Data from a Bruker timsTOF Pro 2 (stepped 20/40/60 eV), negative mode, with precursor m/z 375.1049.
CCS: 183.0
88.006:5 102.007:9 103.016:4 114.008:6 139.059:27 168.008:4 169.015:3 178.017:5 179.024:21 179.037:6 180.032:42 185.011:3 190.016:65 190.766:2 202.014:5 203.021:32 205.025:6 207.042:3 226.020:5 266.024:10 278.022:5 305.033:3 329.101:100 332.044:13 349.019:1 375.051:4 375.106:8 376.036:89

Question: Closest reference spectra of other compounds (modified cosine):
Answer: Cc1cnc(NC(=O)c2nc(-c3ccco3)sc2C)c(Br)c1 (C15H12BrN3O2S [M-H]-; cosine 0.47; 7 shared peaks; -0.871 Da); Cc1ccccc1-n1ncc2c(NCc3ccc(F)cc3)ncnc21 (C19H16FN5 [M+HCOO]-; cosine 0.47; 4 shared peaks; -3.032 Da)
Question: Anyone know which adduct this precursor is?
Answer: [M+HCOO]-
Question: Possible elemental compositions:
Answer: C15H15FN6S (+1.2 ppm), C14H22N2O3S2 (-1.5 ppm), C15H10N10 (-6.9 ppm); 71 CHNOPSFCl formulas within 10 ppm
Question: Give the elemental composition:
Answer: C14H22N2O3S2
Question: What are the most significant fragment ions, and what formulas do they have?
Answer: 329.101 C14H21N2O3S2-, 203.021 C8H11O2S2-, 139.059 C8H11S-
Question: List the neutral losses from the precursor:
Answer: CH2O2 (formic acid from the adduct) to 329.101
Question: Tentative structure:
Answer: S(=O)(=O)(c1ccc(C(C)(C)C)s1)N1CCC(C(=O)NC)C1
Question: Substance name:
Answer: 1-[(5-tert-butylthiophen-2-yl)sulfonyl]-N-methylpyrrolidine-3-carboxamide
